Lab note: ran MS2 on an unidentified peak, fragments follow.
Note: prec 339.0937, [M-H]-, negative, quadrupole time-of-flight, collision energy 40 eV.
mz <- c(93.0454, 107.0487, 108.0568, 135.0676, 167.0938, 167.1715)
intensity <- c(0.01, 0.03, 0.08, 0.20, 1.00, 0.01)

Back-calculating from [M-H]-, 339.0937 + 1.0073 yields a neutral mass of 340.1010 Da.
Mass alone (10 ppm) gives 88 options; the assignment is C14H17FN4O3S, error +1.3 ppm, RDBE 8.
My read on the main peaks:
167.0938 C7H11N4O-, loss of C7H5FO2S
135.0676 C6H7N4-, loss of C8H9FO3S
108.0568 C5H6N3-, loss of C9H10FNO3S
Substructure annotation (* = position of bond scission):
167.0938 *N1CC(OC)C(c2c[nH]nn2)C1
135.0676 *C1CN(*)CC1c1c[nH]nn1
Top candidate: 4-[(3S,4S)-1-[(4-fluorophenyl)methanesulfonyl]-4-methoxypyrrolidin-3-yl]-1H-1,2,3-triazole, C14H17FN4O3S, SMILES COC1CN(S(=O)(=O)Cc2ccc(F)cc2)CC1c1c[nH]nn1
